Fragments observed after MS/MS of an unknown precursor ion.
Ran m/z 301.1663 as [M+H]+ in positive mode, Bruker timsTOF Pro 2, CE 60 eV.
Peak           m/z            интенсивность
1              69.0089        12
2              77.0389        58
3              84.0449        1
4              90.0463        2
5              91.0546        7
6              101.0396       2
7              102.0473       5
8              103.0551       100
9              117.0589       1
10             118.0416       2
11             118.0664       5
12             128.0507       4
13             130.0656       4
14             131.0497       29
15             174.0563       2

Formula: C16H20N4O2
Groups: urea; benzene ring
Smiles: CCc1noc(-c2ccc(CCNC(=O)N3CCC3)cc2)n1
